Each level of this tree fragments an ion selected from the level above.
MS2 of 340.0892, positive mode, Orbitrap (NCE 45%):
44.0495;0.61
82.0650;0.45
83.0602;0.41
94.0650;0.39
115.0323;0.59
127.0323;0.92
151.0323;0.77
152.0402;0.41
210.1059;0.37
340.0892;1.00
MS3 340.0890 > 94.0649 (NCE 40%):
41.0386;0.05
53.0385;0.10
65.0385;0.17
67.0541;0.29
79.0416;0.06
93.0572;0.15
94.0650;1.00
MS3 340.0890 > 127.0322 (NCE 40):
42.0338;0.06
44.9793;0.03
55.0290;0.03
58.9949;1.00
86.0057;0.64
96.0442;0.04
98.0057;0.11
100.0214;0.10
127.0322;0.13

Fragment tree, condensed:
C13H18N5O2S2+ -(C7H10N4O2S2)-> C6H8N+
C13H18N5O2S2+ -(C8H11N3O2S)-> C5H7N2S+
{"adduct": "[M+H]+", "formula": "C13H17N5O2S2", "smiles": "Cn1ccnc1S(=O)(=O)N1CC2CN(c3nccs3)CC2C1"}
